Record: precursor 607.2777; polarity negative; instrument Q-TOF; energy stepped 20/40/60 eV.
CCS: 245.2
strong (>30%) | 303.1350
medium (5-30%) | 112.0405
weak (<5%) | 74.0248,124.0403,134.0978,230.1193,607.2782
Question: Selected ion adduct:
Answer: [2M-H]-
Question: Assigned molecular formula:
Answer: C16H20N2O4
Question: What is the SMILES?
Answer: Cc1cc(C)cc(C)c1N1CC(C(=O)NCC(=O)O)CC1=O
